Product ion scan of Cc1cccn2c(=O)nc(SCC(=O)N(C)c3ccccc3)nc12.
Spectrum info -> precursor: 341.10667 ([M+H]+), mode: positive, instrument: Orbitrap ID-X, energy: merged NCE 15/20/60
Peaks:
strong (>30%): 234.03317 [C10H8N3O2S+]
medium (5-30%): 56.01276 [C2H2NO+] 206.03819 [C9H8N3OS+] 110.05956 146.07089
weak (<5%): 85.96903 341.10654 [C17H17N4O2S+] 192.02243 [C8H6N3OS+] 134.07086 [C7H8N3+] 135.05489
